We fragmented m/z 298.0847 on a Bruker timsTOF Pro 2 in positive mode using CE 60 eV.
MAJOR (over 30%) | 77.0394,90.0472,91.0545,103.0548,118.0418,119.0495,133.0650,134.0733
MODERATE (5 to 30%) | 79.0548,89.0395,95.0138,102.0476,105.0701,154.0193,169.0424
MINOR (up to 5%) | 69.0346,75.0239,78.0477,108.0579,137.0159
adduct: [M+H]+
diagnostic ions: 91.0545 = benzyl/tropylium; 77.0394 = phenyl
formula: C14H16ClNO4
rdbe: 7
groups: carboxylic acid; amide; methoxy; benzene ring; aryl chloride
smiles: COc1ccc(CCNC(=O)C2(C(=O)O)CC2)c(Cl)c1
